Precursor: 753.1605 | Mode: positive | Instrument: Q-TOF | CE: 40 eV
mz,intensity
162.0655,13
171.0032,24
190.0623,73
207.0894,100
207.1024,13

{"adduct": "[2M+H]+", "formula": "C17H17ClN4O2S", "smiles": "Cc1[nH]c2ccnn2c(=O)c1CC(=O)NC1CCCc2sc(Cl)cc21"}
